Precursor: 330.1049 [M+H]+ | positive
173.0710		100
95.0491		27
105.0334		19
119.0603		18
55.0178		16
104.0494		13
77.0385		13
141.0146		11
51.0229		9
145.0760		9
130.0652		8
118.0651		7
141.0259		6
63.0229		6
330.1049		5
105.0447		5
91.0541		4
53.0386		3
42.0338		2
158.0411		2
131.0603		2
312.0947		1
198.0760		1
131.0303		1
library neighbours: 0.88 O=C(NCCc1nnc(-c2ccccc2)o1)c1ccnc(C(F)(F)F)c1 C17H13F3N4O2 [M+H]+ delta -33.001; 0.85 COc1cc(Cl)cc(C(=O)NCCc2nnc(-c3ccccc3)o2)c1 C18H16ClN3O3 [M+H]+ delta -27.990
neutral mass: 329.0976
formula: C17H13F2N3O2
fragments: 173.0710 C10H9N2O+, 119.0603 C7H7N2+, 105.0334 C7H5O+, 77.0385 C6H5+, 55.0178 C3H3O+
diagnostic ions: 105.0334 = benzoyl, 77.0385 = phenyl
smiles: O=C(NCCc1nnc(-c2ccccc2)o1)c1ccc(F)c(F)c1
instrument: Orbitrap ID-X, MSn scans merged into one pseudo-MS2
collision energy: stepped or merged NCE 20/30/40/60
